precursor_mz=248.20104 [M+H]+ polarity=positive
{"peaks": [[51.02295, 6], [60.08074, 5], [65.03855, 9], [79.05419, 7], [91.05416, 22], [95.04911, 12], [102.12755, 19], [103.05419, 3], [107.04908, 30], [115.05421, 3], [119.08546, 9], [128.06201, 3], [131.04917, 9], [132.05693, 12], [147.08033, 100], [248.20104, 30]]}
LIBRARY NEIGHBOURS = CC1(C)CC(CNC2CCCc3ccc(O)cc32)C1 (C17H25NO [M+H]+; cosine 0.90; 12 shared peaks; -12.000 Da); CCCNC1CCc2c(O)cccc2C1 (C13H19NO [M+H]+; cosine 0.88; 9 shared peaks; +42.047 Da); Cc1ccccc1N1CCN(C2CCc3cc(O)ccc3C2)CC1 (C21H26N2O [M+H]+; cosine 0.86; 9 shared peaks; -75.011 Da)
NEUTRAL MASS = 247.1936
CANDIDATE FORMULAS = C16H25NO (+0.6 ppm), C13H26FNO2 (-4.0 ppm)
FORMULA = C16H25NO
PRECURSOR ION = C16H26NO+
NAME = 8-OH-Dpat
SMILES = CCCN(CCC)C1CCc2cccc(O)c2C1
INSTRUMENT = Orbitrap ID-X, MSn scans merged into one pseudo-MS2
COLLISION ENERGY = merged NCE 20/30/40/60
